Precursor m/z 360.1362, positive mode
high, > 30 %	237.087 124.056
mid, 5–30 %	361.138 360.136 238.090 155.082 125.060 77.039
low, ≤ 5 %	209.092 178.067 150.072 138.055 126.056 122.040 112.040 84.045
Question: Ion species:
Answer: [M+H]+
Question: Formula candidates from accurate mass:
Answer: C10H25N5O5S2 (-2.2 ppm), C18H18FN3O4 (+2.2 ppm), C13H19ClFN7O2 (+4.6 ppm); 81 CHNOPSFCl formulas within 10 ppm
Question: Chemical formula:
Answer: C18H18FN3O4
Question: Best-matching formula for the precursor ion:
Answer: C18H19FN3O4+
Question: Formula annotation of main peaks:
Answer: 237.087 C11H13N2O4+, 124.056 C7H7FN+, 77.039 C6H5+
Question: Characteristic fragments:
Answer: 77.039 = phenyl
Question: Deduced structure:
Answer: O=C(C1CC(=O)N(c2ccccc2F)C1)N1CC(c2cc(CO)on2)C1
Question: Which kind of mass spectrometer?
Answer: Bruker timsTOF Pro 2
Question: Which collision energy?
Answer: stepped 20/40/60 eV
Question: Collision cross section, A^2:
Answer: 181.1
